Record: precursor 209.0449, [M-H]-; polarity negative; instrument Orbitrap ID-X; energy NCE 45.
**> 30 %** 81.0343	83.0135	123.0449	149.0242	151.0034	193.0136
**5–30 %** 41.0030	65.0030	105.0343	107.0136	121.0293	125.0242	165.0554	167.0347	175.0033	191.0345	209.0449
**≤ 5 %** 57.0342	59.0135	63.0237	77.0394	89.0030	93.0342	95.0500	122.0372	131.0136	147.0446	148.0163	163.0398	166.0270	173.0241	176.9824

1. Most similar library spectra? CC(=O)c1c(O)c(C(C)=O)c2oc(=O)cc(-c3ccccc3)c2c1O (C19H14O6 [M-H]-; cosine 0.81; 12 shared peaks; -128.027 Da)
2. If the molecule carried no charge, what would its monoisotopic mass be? 210.0528
3. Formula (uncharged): C10H10O5
4. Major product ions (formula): 193.0136 C9H5O5-; 167.0347 C8H7O4-; 151.0034 C7H3O4-; 149.0242 C8H5O3-; 123.0449 C7H7O2-; 107.0136 C6H3O2-; 105.0343 C7H5O-; 81.0343 C5H5O-
5. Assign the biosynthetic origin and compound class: Polyketides / Phloroglucinols / Acyl phloroglucinols
6. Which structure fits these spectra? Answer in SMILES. CC(=O)c1c(O)cc(O)c(C(C)=O)c1O
7. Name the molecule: 2,4-Diacetylphloroglucinol
8. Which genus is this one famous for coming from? Pseudomonas
